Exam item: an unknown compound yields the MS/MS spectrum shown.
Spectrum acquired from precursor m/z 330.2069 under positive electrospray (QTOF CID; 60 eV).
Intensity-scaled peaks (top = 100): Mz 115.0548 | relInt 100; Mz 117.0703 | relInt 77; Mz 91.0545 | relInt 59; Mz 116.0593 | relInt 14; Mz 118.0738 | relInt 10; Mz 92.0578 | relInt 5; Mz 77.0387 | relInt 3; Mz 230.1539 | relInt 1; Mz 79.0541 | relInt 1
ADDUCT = [M+H]+
FORMULA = C20H27NO3
SMILES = CCOC1CC(O)C12CCN(C(=O)C1(c3ccccc3)CC1)CC2
